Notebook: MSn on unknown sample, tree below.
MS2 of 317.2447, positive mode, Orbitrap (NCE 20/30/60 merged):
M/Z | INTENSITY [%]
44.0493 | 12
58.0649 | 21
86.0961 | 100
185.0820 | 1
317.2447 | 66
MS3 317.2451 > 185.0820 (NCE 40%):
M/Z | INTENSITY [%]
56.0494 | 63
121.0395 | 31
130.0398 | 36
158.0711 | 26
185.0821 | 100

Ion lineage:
C17H29N6+ -(C7H20N2)-> C10H9N4+
adduct: [M+H]+
formula: C17H28N6
smiles: CCCN(C)Cc1nc2nc(C)cc(N3CCCCCC3)n2n1
name: {[7-(AZEPAN-1-YL)-5-METHYL-[1,2,4]TRIAZOLO[1,5-A]PYRIMIDIN-2-YL]METHYL}(METHYL)PROPYLAMINE
